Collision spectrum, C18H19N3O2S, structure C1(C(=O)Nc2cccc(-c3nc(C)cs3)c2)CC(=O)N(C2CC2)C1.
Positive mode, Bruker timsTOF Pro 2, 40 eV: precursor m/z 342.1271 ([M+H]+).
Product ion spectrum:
major (over 30%) | 245.0747, 273.0702
moderate (5 to 30%) | 174.0383, 191.0646, 217.0438, 257.0748, 285.0701, 285.1059
minor (up to 5%) | 70.0665, 124.0768, 189.0485, 203.0643, 227.0642, 243.0586, 255.0591, 271.0549, 313.1012
Collision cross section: 173.6
